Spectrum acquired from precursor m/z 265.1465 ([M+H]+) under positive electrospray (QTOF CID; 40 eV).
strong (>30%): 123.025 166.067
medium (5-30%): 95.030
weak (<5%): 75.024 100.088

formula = C13H17FN4O
smiles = C=CCNC(N)=NCCNC(=O)c1ccc(F)cc1
